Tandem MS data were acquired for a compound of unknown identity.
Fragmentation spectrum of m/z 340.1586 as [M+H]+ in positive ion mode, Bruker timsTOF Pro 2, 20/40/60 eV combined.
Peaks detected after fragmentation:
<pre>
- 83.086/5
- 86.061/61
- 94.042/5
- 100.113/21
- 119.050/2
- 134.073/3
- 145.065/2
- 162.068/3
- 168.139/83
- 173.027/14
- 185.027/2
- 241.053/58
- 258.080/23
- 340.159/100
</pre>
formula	C17H25NO4S
smiles	CS(=O)(=O)c1ccc(OCCCC(=O)NC2CCCCC2)cc1
